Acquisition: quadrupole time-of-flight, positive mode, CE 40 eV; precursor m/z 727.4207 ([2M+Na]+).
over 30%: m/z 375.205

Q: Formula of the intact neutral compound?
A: C22H28N2O2
Q: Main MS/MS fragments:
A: 375.205 C22H28N2NaO2+
